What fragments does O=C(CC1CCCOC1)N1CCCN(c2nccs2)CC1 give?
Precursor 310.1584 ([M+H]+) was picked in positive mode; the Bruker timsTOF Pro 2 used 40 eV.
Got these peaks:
310.1591 = 0.14 C15H24N3O2S+ / 210.0693 = 0.03 C9H12N3OS+ / 184.1342 = 0.06 C10H18NO2+ / 184.0911 = 1.00 C8H14N3S+ / 168.0624 = 0.13 / 167.0645 = 0.67 C8H11N2S+ / 156.1027 = 0.06 C8H14NO2+ / 156.0593 = 0.05 C6H10N3S+ / 141.0488 = 0.56 C6H9N2S+ / 139.0330 = 0.31 C6H7N2S+ / 127.0761 = 0.12 C7H11O2+ / 127.0331 = 0.28 C5H7N2S+ / 113.0173 = 0.19 C4H5N2S+ / 111.0020 = 0.09 C4H3N2S+ / 109.0656 = 0.12 C7H9O+ / 85.0293 = 0.15 C4H5O2+ / 83.0501 = 0.14 C5H7O+ / 81.0708 = 0.24 C6H9+ / 81.0346 = 0.04 C5H5O+ / 79.0554 = 0.09 C6H7+
